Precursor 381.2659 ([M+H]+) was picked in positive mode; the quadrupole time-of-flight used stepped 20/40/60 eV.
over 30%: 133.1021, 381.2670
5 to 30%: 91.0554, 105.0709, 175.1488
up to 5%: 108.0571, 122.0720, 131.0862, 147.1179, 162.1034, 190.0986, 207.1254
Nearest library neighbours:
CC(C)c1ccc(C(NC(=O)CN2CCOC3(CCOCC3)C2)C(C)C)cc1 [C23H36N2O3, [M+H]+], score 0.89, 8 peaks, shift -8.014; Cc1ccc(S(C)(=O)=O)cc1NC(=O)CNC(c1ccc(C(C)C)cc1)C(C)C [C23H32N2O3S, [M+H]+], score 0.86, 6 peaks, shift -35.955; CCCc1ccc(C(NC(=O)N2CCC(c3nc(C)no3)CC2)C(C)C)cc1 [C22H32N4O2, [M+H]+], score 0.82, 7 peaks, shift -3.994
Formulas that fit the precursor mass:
C23H32N4O (+2.7 ppm), C15H36N6O3S (+4.4 ppm), C22H36O5 (+6.2 ppm); 28 CHNOPSFCl formulas within 10 ppm
Composition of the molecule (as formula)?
C23H32N4O
For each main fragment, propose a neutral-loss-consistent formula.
190.0986 C10H12N3O+, 175.1488 C13H19+, 162.1034 C9H12N3+, 133.1021 C10H13+, 105.0709 C8H9+, 91.0554 C7H7+
Going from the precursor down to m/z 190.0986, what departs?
C13H21N
Proposed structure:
C1CC(C(=O)NC(c2ccc(C(C)C)cc2)C(C)C)CCN1c1cnccn1
